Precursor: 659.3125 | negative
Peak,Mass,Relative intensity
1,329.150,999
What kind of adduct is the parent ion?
[2M-H]-
What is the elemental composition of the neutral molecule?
C18H22N2O4
Total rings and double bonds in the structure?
9
Which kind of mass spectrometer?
Bruker timsTOF Pro 2
Energy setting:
20 eV
Collision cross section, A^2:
253.2
